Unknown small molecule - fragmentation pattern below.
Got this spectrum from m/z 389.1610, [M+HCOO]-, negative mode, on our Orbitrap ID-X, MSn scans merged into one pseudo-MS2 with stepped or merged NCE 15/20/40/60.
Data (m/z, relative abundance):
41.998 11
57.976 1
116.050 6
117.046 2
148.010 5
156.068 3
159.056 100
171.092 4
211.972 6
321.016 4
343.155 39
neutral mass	344.1637
precursor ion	C22H21N4O3-
fragments	343.155 C21H19N4O-; 171.092 C11H11N2-; 159.056 C9H7N2O-; 116.050 C8H6N-; 41.998 CNO-
neutral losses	CH2O2 (formic acid from the adduct) to 343.155
diagnostic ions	41.998 = cyanate
formula	C21H20N4O
rdbe	14
groups	amide, benzene ring, indole, pyrazole
smiles	Cn1nccc1-c1ccc(CCNC(=O)c2cc3ccccc3[nH]2)cc1
